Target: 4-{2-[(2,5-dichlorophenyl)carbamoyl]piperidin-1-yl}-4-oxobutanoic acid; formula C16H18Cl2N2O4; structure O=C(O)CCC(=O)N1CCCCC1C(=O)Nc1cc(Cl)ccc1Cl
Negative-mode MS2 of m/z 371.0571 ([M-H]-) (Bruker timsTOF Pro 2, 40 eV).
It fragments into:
intense (30-100%) | 271.041 [C12H13Cl2N2O-]
moderate (5-30%) | 159.972 [C6H4Cl2N-], 166.088 [C9H12NO2-]
faint (0-5%) | 99.007 [C4H3O3-]
Ion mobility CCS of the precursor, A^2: 184.0
